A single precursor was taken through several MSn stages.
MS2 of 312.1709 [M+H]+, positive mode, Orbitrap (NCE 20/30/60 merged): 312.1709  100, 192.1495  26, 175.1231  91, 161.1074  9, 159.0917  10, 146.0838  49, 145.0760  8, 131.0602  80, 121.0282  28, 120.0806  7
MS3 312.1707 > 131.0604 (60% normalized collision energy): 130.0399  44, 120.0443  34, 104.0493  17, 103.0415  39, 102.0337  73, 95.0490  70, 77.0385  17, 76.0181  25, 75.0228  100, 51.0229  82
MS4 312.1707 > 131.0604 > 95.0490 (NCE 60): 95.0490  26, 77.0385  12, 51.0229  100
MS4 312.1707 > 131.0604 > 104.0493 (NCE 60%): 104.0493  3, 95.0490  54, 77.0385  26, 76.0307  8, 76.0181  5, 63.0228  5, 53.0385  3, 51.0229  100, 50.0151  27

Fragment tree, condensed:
C18H22N3O2+ -(C10H15NO2)-> C8H7N2+ -(CHN)-> C7H6N+
formula	C18H21N3O2
smiles	CCN(CC)c1ccc(C=NNC(=O)c2ccc(O)cc2)cc1
